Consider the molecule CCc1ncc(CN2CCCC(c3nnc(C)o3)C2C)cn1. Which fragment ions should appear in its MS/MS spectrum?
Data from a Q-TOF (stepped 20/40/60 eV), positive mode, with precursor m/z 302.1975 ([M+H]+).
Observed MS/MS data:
[94.066, 40], [121.077, 55], [123.092, 26], [124.089, 8], [137.072, 5], [139.088, 53], [180.114, 23], [182.130, 7], [245.142, 10], [247.157, 8], [260.188, 12], [302.199, 100]
